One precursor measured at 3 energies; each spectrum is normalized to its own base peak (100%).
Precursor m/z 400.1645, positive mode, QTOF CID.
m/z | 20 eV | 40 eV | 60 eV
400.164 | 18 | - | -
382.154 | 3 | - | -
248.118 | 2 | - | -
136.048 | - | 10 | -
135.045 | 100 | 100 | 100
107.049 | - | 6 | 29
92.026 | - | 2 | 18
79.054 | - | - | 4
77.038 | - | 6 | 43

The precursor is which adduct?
[M+H]+
Annotated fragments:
135.045 C8H7O2+; 107.049 C7H7O+; 77.038 C6H5+
Formula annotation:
C24H21N3O3
2D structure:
COc1cccc(C(=O)Nc2ccc(C)cc2-c2nc3ccc(C)cc3nc2O)c1
